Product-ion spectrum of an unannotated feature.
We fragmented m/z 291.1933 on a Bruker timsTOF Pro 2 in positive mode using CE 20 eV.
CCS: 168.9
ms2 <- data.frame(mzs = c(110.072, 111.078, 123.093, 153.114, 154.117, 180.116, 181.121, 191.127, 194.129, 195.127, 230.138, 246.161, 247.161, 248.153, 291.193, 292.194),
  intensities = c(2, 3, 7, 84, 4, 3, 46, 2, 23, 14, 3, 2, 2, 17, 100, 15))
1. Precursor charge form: [M+H]+
2. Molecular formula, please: C14H22N6O
3. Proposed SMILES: CCc1nc(CN2CCOCC2c2c(C)n[nH]c2C)n[nH]1
